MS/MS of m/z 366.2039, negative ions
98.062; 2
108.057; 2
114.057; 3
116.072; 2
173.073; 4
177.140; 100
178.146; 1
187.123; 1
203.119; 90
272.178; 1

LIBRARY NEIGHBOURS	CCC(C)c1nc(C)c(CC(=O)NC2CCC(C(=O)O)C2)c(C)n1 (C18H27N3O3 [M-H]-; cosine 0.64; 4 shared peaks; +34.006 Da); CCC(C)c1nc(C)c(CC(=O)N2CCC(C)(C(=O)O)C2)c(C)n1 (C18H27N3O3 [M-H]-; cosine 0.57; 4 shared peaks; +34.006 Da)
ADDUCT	[M+HCOO]-
FORMULA	C17H27N3O3
FRAGMENTS	203.119 C12H15N2O-; 177.140 C11H17N2-; 173.073 C10H9N2O-
RDBE	6
SMILES	CCC(C)c1nc(C)c(CC(=O)N2CC(O)CC2CO)c(C)n1
INSTRUMENT	Bruker timsTOF Pro 2
COLLISION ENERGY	40 eV
CCS	197.7
